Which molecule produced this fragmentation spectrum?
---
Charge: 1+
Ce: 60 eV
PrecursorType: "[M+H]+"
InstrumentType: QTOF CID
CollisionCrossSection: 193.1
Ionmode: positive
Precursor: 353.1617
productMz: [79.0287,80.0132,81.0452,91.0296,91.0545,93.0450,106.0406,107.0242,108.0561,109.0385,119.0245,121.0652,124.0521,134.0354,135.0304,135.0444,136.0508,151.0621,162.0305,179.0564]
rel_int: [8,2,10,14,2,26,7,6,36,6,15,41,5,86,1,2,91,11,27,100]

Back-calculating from [M+H]+, 353.1617 - 1.0073 yields a neutral mass of 352.1544 Da.
Accurate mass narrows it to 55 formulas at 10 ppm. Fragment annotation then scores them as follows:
C12H20N10OS +0.6 ppm, 100%
C16H21FN4O4 -0.7 ppm, 100%
C17H25N2O4P -2.2 ppm, 100%
C19H20N4O3 +2.5 ppm, 100%
C18H25ClN2O3 -2.7 ppm, 100%
Result: C19H20N4O3 (+2.5 ppm, RDBE 12). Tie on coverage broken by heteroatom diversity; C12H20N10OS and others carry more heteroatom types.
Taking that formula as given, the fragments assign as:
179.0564 C7H7N4O2+, loss of C12H14O
136.0508 C6H6N3O+, loss of C13H15NO2
134.0354 C6H4N3O+, loss of C13H17NO2
121.0652 C8H9O+, loss of C11H12N4O2
108.0561 C5H6N3+, loss of C14H15NO3
Spectrum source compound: COc1ccc(C2(NC(=O)c3cnc4[nH]c(=O)[nH]c4c3)CCCC2)cc1, C19H20N4O3.
